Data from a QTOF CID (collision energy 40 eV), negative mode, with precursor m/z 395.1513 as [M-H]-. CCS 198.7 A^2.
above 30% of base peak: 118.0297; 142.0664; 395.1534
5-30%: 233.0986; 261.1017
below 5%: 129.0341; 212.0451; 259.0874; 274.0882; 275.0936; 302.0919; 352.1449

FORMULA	C24H20N4O2
SMILES	Cc1ccc(C2c3c(-c4ccccc4O)n[nH]c3C(=O)N2Cc2cccnc2)cc1
